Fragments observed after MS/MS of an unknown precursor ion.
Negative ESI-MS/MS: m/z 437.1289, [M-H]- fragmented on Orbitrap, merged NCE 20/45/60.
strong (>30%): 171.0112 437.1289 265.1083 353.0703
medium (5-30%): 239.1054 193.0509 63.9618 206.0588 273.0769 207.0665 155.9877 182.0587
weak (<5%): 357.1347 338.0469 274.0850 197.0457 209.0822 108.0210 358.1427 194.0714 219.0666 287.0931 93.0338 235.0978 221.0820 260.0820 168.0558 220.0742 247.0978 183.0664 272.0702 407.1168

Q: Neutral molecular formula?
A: C22H22N4O4S
Q: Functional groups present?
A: sulfone, methoxy, benzene ring
Q: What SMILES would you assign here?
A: COc1ccc(S(=O)(=O)c2c(N)n(CC3CCCO3)c3nc4ccccc4nc23)cc1
